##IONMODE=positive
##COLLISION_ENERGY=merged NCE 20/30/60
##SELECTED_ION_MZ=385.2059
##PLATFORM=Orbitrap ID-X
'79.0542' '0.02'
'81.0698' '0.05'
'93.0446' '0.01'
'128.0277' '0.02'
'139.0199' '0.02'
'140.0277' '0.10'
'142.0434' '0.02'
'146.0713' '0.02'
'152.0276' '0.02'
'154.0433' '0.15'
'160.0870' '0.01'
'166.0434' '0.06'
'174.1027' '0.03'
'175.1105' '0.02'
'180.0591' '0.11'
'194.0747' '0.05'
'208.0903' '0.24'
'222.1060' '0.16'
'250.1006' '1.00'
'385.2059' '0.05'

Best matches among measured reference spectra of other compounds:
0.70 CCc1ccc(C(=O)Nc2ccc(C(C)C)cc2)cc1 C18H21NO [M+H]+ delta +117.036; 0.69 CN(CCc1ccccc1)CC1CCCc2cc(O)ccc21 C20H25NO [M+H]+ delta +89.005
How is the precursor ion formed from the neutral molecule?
[M+H]+
Formula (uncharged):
C21H28N4OS
Determine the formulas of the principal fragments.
250.1006 C12H16N3OS+, 222.1060 C11H16N3S+, 208.0903 C10H14N3S+, 180.0591 C8H10N3S+, 154.0433 C6H8N3S+
Mass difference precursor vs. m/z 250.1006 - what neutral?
C9H13N
Structure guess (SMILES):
CCc1cccc(C)c1NC(=O)CSc1nccnc1N1CCCC(C)C1
